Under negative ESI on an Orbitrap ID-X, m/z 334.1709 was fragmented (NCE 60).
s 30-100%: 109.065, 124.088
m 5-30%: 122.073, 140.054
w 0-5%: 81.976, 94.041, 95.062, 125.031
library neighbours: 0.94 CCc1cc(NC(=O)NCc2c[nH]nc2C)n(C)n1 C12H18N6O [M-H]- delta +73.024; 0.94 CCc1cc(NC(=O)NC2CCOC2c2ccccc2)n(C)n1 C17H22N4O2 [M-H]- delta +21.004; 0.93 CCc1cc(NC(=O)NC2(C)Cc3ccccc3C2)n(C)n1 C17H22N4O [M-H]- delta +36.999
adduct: [M-H]-
formula: C16H25N5OS
fragments: 140.054 C7H10NS-; 124.088 C6H10N3-; 122.073 C6H8N3-; 109.065 C5H7N3-
smiles: O=C(Nc1cc(CC)nn1C)NC(C)c1nc(C(C)(C)C)cs1
